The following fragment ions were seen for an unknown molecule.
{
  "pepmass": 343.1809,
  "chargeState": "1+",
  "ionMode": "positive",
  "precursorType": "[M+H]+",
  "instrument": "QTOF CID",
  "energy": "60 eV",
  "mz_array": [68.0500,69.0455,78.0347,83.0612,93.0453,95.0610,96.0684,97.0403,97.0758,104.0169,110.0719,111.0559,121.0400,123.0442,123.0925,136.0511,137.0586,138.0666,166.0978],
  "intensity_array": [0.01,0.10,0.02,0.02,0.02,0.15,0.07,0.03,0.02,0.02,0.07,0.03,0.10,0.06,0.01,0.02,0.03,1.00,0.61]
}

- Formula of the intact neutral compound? C15H26N4O3S
- Output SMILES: CCn1nc(C)c(NC(=O)N2CCC(C)(C)S(=O)(=O)CC2)c1C
